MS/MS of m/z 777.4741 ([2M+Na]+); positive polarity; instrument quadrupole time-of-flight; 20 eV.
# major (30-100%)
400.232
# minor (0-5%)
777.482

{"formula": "C19H31N5O3", "fragments": "400.232 C19H31N5NaO3+", "rdbe": "7"}
